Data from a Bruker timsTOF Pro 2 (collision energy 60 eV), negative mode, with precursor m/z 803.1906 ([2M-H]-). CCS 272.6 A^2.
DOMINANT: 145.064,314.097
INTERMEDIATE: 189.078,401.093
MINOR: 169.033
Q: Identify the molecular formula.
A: C18H18N4O5S
Q: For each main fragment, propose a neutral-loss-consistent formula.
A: 189.078 C9H9N4O-
Q: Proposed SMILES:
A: Cc1ccc(S(=O)(=O)Nc2cccc(-n3cn[nH]c3=O)c2C)c(C)c1C(=O)O
